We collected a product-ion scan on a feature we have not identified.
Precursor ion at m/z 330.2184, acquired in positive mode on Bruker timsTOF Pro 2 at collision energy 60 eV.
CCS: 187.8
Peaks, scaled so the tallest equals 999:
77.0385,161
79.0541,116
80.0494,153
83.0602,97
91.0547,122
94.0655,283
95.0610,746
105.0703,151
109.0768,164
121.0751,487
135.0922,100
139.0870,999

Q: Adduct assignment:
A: [M+H]+
Q: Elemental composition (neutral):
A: C19H27N3O2
Q: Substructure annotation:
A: alcohol, tertiary amine, benzene ring, pyrrolidine, pyrazole
Q: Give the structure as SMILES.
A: Cc1ccc(C)c(OCCN2CC(CO)C(c3cnn(C)c3)C2)c1
